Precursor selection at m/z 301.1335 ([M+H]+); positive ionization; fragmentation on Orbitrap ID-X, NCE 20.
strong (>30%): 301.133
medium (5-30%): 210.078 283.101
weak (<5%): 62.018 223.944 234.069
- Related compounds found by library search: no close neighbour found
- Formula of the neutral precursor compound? C20H16N2O
- Calculated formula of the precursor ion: C20H17N2O+
- Which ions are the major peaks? 210.078 C13H10N2O+
- Which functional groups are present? benzene ring; imidazole
- Enter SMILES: c1ccc(COc2ccc(-c3nc4ccccc4[nH]3)cc2)cc1
- Any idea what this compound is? 2-[4-(benzyloxy)phenyl]-1H-benzimidazole
